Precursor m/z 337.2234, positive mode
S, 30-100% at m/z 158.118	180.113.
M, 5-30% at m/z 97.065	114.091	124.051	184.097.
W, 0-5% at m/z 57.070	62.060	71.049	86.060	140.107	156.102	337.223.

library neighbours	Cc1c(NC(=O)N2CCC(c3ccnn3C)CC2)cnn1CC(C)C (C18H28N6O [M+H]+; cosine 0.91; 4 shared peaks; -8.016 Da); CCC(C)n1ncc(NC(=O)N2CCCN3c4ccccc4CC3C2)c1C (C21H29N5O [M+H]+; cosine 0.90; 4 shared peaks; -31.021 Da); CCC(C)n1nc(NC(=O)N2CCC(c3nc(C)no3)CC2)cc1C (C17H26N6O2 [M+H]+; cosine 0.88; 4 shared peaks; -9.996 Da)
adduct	[M+H]+
formula	C17H28N4O3
smiles	C1COCC(C2CCCO2)N1C(=O)Nc1cnn(CCCC)c1C
instrument	Orbitrap ID-X
collision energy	NCE 30
